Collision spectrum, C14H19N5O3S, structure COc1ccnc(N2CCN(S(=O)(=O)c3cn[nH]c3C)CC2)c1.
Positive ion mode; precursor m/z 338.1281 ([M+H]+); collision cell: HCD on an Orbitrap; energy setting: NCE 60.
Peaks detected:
95.060 7 C5H7N2+
109.052 4
123.055 2 C6H7N2O+
124.063 34 C6H8N2O+
125.071 100 C6H9N2O+
126.055 10
137.071 72 C7H9N2O+
138.079 4 C7H10N2O+
145.006 3 C4H5N2O2S+
149.071 11 C8H9N2O+
151.086 25 C8H11N2O+
163.087 11 C9H11N2O+
